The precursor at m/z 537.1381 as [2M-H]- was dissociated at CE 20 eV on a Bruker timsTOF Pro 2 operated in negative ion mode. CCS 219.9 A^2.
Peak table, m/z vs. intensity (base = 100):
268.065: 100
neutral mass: 269.0722
formula: C12H15NO4S
